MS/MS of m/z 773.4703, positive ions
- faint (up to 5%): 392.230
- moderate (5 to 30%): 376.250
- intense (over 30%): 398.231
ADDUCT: [2M+Na]+
FORMULA: C22H33NO4
INSTRUMENT: Bruker timsTOF Pro 2
COLLISION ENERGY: 40 eV
CCS: 275.3
